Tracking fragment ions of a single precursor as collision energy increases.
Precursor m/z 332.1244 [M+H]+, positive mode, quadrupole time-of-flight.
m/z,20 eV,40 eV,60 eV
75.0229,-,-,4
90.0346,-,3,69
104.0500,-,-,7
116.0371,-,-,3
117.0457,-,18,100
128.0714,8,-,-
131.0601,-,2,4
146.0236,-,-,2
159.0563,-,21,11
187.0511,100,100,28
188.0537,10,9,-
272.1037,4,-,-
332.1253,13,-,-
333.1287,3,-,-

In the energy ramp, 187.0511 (C10H7N2O2+) starts as the base peak and 117.0457 (C7H5N2+) ends as it.
{"fragments": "187.0511 C10H7N2O2+; 159.0563 C9H7N2O+; 117.0457 C7H5N2+; 90.0346 C6H4N+", "formula": "C16H17N3O5", "name": "2-{4-[3-(5-methyl-1,2,4-oxadiazol-3-yl)benzoyl]morpholin-2-yl}acetic acid", "smiles": "c1cc(C(=O)N2CCOC(CC(=O)O)C2)cc(-c2noc(C)n2)c1"}
